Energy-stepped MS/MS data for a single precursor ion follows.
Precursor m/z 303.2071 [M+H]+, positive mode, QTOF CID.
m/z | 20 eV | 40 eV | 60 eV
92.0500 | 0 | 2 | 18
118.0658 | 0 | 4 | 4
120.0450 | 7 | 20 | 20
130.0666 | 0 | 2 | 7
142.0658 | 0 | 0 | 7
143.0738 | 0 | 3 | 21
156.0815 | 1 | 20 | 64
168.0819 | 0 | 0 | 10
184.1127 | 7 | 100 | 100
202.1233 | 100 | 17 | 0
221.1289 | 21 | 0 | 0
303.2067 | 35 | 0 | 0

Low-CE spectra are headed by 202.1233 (C13H16NO+); high-CE spectra are headed by 184.1127 (C13H14N+).
Fragment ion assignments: 221.1289 C12H17N2O2+, 202.1233 C13H16NO+, 184.1127 C13H14N+, 156.0815 C11H10N+, 143.0738 C10H9N+, 120.0450 C7H6NO+, 92.0500 C6H6N+. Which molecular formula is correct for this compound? C18H26N2O2. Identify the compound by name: 1-[2-(cyclohexylamino)benzoyl]-3-methylpyrrolidin-3-ol. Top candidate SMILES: CC1(O)CCN(C(=O)c2ccccc2NC2CCCCC2)C1.
